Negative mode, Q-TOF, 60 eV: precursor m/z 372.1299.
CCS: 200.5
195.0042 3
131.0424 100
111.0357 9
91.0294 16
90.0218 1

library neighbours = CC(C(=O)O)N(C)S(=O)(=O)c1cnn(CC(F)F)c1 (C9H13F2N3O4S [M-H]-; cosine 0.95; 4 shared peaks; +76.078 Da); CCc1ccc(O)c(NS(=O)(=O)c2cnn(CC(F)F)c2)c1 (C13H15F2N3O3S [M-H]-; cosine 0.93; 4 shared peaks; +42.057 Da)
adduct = [M-H]-
neutral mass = 373.1384
formula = C15H21F2N5O2S
fragments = 131.0424 C5H5F2N2-; 111.0357 C5H4FN2-; 91.0294 C5H3N2-
smiles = c1(S(=O)(=O)Nc2cc(C3CCCCCC3)[nH]n2)cnn(CC(F)F)c1
name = N-(5-cycloheptyl-1H-pyrazol-3-yl)-1-(2,2-difluoroethyl)-1H-pyrazole-4-sulfonamide
